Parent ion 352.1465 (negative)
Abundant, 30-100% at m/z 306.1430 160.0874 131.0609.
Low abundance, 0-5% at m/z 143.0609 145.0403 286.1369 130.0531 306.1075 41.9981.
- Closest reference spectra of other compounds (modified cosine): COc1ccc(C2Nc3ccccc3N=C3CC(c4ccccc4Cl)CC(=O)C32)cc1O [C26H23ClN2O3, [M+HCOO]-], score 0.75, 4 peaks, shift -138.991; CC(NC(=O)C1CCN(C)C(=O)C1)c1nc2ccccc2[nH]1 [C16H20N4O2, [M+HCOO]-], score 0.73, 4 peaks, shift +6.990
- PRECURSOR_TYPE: [M+HCOO]-
- Candidate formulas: C19H18FN3 (-0.6 ppm), C13H26ClN3OS (-0.7 ppm), C9H16F3N9 (+0.7 ppm), C16H19F2N3O (-4.3 ppm), C14H27ClNO2P (+4.9 ppm); 10 CHNOPSFCl formulas within 5 ppm
- What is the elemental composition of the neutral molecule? C16H19F2N3O
- Top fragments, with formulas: 160.0874 C9H10N3-, 131.0609 C8H7N2-
- Can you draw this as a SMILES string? O=C(NCCc1nc2ccccc2[nH]1)C1CCCC(F)(F)C1
- Which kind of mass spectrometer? Orbitrap ID-X
- Energy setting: NCE 15/20/60 merged
